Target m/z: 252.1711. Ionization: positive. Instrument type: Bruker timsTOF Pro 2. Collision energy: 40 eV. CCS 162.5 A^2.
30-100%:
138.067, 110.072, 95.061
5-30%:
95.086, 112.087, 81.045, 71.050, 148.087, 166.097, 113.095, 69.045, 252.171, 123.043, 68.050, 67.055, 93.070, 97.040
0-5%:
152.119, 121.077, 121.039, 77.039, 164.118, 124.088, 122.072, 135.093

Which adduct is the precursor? [M+H]+
Give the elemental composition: C13H21N3O2
Substructures: amide, pyrazole
Structural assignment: Cn1cc(NC(=O)C2CCCOC2CC)c(C)n1
